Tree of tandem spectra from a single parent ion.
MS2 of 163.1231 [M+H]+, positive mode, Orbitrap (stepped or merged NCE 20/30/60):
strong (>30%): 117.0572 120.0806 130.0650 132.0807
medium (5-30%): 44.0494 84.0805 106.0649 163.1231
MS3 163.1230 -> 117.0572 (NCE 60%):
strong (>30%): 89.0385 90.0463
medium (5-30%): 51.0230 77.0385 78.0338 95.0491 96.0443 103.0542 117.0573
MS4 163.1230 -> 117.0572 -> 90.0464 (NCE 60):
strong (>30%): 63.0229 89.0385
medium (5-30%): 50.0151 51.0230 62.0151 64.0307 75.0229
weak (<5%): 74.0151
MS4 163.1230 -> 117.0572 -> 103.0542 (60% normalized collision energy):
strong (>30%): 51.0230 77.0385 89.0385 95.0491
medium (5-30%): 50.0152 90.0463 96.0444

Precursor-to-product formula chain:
C10H15N2+ -(C2H8N)-> C8H7N+ -(CHN)-> C7H6+
C10H15N2+ -(C2H8N)-> C8H7N+ -(N)-> C8H7+
Provide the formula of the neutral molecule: C10H14N2
Based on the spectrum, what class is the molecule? Pyridines and derivatives
Structure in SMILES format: c1cncc(C=CCCNC)c1
What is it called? Metanicotine
Reported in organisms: Duboisia hopwoodii
